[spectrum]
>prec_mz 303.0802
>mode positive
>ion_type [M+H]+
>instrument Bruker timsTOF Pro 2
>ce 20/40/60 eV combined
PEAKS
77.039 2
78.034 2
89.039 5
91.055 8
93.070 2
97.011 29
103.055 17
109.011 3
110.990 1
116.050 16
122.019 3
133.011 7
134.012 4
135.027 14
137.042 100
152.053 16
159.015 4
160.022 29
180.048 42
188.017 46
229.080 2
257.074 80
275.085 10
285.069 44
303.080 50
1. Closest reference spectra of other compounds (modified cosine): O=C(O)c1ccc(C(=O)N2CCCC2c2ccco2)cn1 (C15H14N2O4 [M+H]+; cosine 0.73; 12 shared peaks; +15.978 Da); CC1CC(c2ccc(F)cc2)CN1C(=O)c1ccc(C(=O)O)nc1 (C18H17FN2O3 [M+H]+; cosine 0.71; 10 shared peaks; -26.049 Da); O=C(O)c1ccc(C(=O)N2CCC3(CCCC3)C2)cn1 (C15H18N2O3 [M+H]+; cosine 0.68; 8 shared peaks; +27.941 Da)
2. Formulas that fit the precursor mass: C15H11F5O (-0.3 ppm), C7H16ClFN6O2S (+0.4 ppm), C15H14N2O3S (+1.4 ppm), C11H20ClFO4S (-8.5 ppm); 60 CHNOPSFCl formulas within 10 ppm
3. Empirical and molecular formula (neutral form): C15H14N2O3S
4. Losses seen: H2O (water) to 285.069; CH2O2 (formic acid (or H2O + CO)) to 257.074
5. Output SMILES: O=C(O)c1ccc(C(=O)N2CCCC2c2ccsc2)cn1
